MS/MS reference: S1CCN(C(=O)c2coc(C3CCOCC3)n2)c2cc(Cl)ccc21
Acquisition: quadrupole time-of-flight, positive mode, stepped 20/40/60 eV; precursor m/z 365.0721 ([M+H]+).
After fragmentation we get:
77.039 (32) 79.055 (33)
94.066 (128) 96.081 (57)
106.066 (70) 122.061 (110)
123.068 (29) 124.076 (62)
134.061 (71) 150.055 (143)
152.071 (130) 162.055 (53)
180.066 (999) 198.077 (80)
365.073 (622)
CCS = 184.4
